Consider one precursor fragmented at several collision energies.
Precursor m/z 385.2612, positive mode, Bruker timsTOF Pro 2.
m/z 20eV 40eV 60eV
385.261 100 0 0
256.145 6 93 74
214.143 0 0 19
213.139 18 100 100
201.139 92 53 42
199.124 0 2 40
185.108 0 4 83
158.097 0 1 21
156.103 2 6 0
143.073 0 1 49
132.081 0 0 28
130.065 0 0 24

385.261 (C22H33N4O2+) dominates at low energy and 213.139 (C14H17N2+) at high energy.
1. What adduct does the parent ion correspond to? [M+H]+
2. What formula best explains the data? C22H32N4O2
3. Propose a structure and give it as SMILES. CC1CN(C(=O)NCc2c(CC)nn(-c3ccccc3)c2CC)CC1(C)CO
